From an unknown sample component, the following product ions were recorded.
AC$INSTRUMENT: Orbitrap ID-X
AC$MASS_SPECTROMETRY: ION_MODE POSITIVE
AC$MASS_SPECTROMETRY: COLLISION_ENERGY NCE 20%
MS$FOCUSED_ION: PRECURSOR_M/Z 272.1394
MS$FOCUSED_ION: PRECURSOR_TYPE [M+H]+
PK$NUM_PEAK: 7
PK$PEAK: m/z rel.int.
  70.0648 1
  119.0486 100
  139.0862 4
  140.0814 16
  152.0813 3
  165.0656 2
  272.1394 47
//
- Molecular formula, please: C15H17N3O2
- Please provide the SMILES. Cc1ccc(C(=O)N2CCC(c3cc(O)[nH]n3)C2)cc1
- Putative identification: 3-[1-(4-methylbenzoyl)pyrrolidin-3-yl]-1H-pyrazol-5-ol
